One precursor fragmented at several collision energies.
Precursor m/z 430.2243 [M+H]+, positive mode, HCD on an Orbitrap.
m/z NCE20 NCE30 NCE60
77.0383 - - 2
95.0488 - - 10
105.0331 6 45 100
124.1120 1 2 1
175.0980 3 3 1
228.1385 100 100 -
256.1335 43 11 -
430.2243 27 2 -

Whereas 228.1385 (C15H18NO+) is the most intense fragment under gentle conditions, 105.0331 (C7H5O+) prevails under harsh ones.
Identify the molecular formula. C25H27N5O2
SMILES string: Cn1cnnc1-c1cccc(NC(=O)C2CC3CCCCC3N2C(=O)c2ccccc2)c1
